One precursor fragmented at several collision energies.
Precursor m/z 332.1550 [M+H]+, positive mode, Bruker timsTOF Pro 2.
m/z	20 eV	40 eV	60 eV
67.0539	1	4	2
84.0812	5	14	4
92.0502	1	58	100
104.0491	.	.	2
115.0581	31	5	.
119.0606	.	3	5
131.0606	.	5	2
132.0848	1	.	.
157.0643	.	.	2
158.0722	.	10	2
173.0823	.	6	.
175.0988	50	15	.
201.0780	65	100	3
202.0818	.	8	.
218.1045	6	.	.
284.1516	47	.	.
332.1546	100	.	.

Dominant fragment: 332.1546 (C16H22N5OS+) at low energy, 92.0502 (C6H6N+) at high energy.
Question: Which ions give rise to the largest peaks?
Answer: 284.1516 C15H18N5O+, 201.0780 C10H9N4O+, 175.0988 C9H11N4+, 115.0581 C6H11S+, 92.0502 C6H6N+, 84.0812 C5H10N+
Question: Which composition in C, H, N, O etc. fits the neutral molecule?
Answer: C16H21N5OS
Question: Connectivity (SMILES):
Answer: CSC1(CNC(=O)Nc2cnn(Cc3ccccn3)c2)CCC1
